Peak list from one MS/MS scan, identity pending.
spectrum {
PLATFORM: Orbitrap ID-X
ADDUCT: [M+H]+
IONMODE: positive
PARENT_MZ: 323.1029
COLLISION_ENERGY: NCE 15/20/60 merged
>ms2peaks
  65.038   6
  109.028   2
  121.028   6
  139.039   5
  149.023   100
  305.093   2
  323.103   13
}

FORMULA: C18H14N2O4
GROUPS: amide, benzene ring
SMILES: O=C(NCc1cc(-c2ccccc2)on1)c1ccc2c(c1)OCO2
